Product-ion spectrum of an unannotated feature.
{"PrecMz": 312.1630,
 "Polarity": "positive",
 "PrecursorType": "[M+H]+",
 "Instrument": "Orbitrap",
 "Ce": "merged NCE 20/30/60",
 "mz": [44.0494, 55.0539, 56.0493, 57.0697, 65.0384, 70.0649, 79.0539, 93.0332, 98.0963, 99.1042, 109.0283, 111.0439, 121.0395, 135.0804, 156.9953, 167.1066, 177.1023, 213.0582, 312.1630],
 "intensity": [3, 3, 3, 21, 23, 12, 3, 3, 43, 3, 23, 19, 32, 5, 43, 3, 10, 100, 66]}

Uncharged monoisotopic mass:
311.1555
Any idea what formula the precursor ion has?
C16H26NO3S+
Base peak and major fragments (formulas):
213.0582 C10H13O3S+, 156.9953 C6H5O3S+, 98.0963 C6H12N+
Which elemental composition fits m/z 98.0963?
C6H12N+
Which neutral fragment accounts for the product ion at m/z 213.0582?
C6H13N
Which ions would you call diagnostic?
57.0697 = butyl cation
What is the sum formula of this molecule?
C16H25NO3S
RDBE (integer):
5
Which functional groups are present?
sulfonamide, benzene ring
Canonical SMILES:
CCCCOc1ccc(S(=O)(=O)N2CCCCCC2)cc1
